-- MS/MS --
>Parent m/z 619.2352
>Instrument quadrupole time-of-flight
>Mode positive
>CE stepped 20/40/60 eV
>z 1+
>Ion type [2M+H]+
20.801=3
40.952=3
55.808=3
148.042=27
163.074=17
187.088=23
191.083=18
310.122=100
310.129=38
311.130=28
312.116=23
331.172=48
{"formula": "C14H19N3O3S", "smiles": "CC(C)c1nc(COc2cccc(N=S(C)(C)=O)c2)no1"}
